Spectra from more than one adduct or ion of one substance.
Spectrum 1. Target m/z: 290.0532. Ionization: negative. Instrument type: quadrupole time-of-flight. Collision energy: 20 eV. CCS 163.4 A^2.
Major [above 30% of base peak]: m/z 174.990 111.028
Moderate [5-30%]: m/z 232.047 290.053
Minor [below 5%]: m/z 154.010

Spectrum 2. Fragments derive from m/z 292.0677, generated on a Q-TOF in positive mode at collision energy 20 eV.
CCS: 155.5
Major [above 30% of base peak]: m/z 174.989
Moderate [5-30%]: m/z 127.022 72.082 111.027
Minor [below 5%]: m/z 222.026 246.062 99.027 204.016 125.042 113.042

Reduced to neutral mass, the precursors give 291.0605 from 290.0532 as [M-H]-; 291.0604 from 292.0677 as [M+H]+.
Q: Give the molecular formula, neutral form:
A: C11H17NO4S2
Q: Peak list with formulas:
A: from the [M-H]- precursor, 232.047 C9H14NO2S2-, 174.990 C6H7O2S2-, 111.028 C6H7S-
Q: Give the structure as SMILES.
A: Cc1cc(C)c(S(=O)(=O)N(CC(=O)O)C(C)C)s1
